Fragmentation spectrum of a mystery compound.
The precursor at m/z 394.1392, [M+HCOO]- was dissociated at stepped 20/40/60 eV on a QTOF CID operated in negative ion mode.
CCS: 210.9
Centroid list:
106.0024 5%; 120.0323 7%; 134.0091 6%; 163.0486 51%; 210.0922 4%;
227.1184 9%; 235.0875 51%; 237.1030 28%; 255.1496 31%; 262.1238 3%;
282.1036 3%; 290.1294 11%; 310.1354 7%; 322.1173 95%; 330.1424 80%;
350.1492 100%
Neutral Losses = CO2 (carbon dioxide) to 350.1492
Formula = C20H19N3O3
Smiles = O=C(O)CCc1ccc(NC(=O)c2cnn(Cc3ccccc3)c2)cc1
Name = 3-[4-(1-benzyl-1H-pyrazole-4-amido)phenyl]propanoic acid
